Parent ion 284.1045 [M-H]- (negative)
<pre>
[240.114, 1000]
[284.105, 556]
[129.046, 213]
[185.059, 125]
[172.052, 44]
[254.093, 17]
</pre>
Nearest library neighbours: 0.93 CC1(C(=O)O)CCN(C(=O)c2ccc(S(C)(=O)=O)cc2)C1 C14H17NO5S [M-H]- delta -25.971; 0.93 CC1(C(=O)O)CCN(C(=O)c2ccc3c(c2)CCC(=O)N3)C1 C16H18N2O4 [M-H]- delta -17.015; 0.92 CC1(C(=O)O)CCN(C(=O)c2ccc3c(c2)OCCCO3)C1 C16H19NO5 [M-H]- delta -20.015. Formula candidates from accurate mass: C15H15N3O3 (+1.5 ppm), C12H19ClF3NO (+3.7 ppm), C10H21F2N3S2 (-9.5 ppm); 29 CHNOPSFCl formulas within 10 ppm. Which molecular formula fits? C15H15N3O3. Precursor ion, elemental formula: C15H14N3O3-. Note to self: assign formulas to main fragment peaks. 240.114 C14H14N3O-; 172.052 C9H6N3O-; 129.046 C8H5N2-. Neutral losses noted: CO2 (carbon dioxide) to 240.114. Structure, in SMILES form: CC1(C(=O)O)CCN(C(=O)c2ccc3nccnc3c2)C1. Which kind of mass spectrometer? Bruker timsTOF Pro 2. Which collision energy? 20 eV. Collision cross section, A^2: 171.6.
